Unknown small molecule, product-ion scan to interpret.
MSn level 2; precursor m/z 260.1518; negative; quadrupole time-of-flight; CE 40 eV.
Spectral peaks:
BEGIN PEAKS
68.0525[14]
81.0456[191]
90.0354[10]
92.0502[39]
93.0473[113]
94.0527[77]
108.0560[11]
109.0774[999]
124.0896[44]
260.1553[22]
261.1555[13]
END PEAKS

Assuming [M-H]-, what neutral mass results? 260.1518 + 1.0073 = 261.1591 Da.
Candidates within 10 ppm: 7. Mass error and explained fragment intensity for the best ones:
C13H19N5O +0.4 ppm, 99%
C10H20FN5O2 -3.9 ppm, 98%
C11H24N3O2P -5.9 ppm, 98%
Candidate C13H19N5O preferred (+0.4 ppm, RDBE 7); candidates such as C10H20FN5O2 achieve the same coverage only with more heteroatom kinds.
Fragment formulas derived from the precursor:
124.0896 C6H10N3-, loss of C7H8N2O
109.0774 C6H9N2-, loss of C7H9N3O
94.0527 C5H6N2-, loss of C8H12N3O
93.0473 C5H5N2-, loss of C8H13N3O
92.0502 C6H6N-, loss of C7H12N4O
Answer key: 5-(propan-2-yl)-N-(1,3,4-trimethyl-1H-pyrazol-5-yl)-1H-pyrazole-3-carboxamide (C13H19N5O); SMILES n1c(C)c(C)c(NC(=O)c2cc(C(C)C)[nH]n2)n1C
